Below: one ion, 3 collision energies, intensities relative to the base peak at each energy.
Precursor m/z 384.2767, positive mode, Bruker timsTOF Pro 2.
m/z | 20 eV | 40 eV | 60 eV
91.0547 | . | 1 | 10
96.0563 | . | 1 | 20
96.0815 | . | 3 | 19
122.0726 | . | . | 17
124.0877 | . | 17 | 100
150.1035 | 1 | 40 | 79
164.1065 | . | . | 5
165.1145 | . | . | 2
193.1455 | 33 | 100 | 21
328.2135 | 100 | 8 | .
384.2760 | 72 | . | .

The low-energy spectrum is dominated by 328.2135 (C18H26N5O+), the high-energy spectrum by 124.0877 (C6H10N3+).
Precursor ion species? [M+H]+. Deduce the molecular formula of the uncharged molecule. C22H33N5O. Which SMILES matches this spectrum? CCn1cnnc1C1CCCN(CC(=O)N(Cc2ccccc2)C(C)(C)C)C1.
